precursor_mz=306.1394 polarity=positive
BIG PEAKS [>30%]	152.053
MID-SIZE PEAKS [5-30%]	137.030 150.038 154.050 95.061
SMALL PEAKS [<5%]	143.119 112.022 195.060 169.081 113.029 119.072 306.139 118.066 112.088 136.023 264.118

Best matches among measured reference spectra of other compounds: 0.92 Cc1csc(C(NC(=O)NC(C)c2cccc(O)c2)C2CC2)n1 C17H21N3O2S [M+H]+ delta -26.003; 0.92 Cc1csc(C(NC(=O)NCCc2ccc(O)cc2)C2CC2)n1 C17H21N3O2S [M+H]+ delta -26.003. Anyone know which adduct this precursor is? [M+H]+. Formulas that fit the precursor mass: C10H22ClF2N3O3 (+1.1 ppm), C14H19N5OS (+3.6 ppm), C18H21ClFN (-8.3 ppm); 28 CHNOPSFCl formulas within 10 ppm. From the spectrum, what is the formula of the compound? C14H19N5OS. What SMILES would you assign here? Cc1csc(C(NC(=O)NCc2ccnn2C)C2CC2)n1. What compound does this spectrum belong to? 3-[cyclopropyl(4-methyl-1,3-thiazol-2-yl)methyl]-1-[(1-methyl-1H-pyrazol-5-yl)methyl]urea. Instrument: Bruker timsTOF Pro 2. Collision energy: 20/40/60 eV combined. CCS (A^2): 168.4.
